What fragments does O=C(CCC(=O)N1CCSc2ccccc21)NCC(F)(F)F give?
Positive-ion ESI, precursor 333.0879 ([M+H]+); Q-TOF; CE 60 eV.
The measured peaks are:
m/z | Abundance (%)
106.011 | 100.0
124.022 | 56.6
126.017 | 35.6
150.002 | 33.3
136.023 | 26.1
134.042 | 23.4
162.037 | 18.1
154.048 | 14.4
117.058 | 11.0
150.038 | 8.0
80.050 | 7.1
152.054 | 6.7
109.011 | 5.6
92.031 | 4.8
106.067 | 4.7
178.033 | 4.0
122.007 | 3.7
126.053 | 3.6
106.047 | 3.0
164.054 | 2.8
